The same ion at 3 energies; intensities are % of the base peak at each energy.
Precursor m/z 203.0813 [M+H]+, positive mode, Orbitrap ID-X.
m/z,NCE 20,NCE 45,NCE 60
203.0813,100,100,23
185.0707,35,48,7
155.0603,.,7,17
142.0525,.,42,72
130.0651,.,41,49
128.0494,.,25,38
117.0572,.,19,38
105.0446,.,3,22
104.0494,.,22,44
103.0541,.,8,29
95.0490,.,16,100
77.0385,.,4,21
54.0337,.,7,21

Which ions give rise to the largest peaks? 185.0707 C11H9N2O+, 155.0603 C10H7N2+, 142.0525 C9H6N2+, 128.0494 C9H6N+, 77.0385 C6H5+
Molecular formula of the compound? C11H10N2O2
Inferred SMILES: Cc1cn(-c2ccccc2)nc1C(=O)O
